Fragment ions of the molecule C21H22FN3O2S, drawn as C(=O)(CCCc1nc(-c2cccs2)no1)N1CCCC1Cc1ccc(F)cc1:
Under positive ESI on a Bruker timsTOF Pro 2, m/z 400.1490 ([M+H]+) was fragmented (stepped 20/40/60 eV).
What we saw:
strong (>30%): 109.045 167.028 248.145 276.140 400.150
medium (5-30%): 86.061 135.061 139.033 163.092 180.118 221.038
